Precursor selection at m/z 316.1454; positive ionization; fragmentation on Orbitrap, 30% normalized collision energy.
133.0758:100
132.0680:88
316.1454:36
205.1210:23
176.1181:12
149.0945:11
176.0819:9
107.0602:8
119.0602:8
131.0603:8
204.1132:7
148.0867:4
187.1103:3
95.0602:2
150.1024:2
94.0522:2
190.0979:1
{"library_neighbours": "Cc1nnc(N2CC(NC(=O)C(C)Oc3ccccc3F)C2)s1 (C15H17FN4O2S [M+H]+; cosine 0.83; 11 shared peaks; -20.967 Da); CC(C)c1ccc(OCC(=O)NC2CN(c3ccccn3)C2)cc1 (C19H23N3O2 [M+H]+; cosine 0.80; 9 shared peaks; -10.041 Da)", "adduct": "[M+H]+", "candidate_formulas": "C17H18FN3O2 (-0.6 ppm), C18H22NO2P (-2.2 ppm), C20H17N3O (+3.1 ppm), C12H21F4N3S (-3.5 ppm), C14H19F2N3O3 (-4.2 ppm); 19 CHNOPSFCl formulas within 5 ppm", "formula": "C17H18FN3O2", "fragments": "205.1210 C11H15N3O+, 176.1181 C10H14N3+, 149.0945 C8H11N3+, 133.0758 C8H9N2+, 132.0680 C8H8N2+", "smiles": "CC(Oc1ccccc1F)C(=O)NC1CN(c2ccccn2)C1", "name": "2-(2-fluorophenoxy)-N-[1-(pyridin-2-yl)azetidin-3-yl]propanamide"}
